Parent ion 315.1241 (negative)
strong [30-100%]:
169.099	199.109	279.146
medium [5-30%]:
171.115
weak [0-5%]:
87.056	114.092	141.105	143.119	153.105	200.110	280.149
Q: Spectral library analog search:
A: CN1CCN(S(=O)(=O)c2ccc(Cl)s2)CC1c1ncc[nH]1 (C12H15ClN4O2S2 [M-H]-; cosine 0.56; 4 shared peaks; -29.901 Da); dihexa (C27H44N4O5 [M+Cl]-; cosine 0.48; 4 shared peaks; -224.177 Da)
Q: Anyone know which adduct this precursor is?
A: [M+Cl]-
Q: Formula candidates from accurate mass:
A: C13H20N4O3 (+4.1 ppm), C13H28O2S2 (+5.8 ppm), C8H21ClN8O (+7.2 ppm), C12H24O7 (+8.9 ppm); 12 CHNOPSFCl formulas within 10 ppm
Q: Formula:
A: C13H20N4O3
Q: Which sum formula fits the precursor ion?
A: C13H20ClN4O3-
Q: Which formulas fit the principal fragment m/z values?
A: 279.146 C13H19N4O3-; 199.109 C9H15N2O3-; 169.099 C8H13N2O2-
Q: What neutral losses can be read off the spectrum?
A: ClH (hydrogen chloride) to 279.146
Q: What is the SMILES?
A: CN(Cc1ncc[nH]1)C(=O)CN1CCCCC(O)C1=O
Q: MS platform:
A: Bruker timsTOF Pro 2
Q: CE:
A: stepped 20/40/60 eV
Q: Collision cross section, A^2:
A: 172.2
